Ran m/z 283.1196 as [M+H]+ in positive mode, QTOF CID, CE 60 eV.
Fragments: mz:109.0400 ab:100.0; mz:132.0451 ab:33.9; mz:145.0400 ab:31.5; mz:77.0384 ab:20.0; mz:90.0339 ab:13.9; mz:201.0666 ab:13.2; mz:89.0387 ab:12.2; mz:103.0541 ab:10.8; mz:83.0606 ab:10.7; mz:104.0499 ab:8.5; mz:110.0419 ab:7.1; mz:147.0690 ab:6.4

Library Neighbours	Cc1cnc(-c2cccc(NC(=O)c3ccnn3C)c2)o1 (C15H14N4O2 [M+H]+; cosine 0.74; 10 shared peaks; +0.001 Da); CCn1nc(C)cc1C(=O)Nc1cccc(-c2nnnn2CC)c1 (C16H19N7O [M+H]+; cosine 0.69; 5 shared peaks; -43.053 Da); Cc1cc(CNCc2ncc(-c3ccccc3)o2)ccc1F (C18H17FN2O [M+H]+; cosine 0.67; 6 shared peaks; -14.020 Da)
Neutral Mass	282.1117
Formula	C15H14N4O2
Precursor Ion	C15H15N4O2+
Diagnostic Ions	77.0384 = phenyl
Groups	amide, benzene ring, pyrazole
Smiles	Cn1nccc1C(=O)Nc1cccc(-c2nc(C)co2)c1
